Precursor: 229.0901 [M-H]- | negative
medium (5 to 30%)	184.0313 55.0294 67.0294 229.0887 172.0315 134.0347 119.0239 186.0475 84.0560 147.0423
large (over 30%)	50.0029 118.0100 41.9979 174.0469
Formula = C9H12F2N4O
Fragments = 184.0313 C7H4F2N3O-, 55.0294 C2H3N2-, 41.9979 CNO-
Groups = secondary amine; piperazine; pyrimidine
Smiles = O=c1cc(C(F)F)[nH]c(N2CCNCC2)n1
Instrument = Orbitrap ID-X
Collision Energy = 60% (normalized)
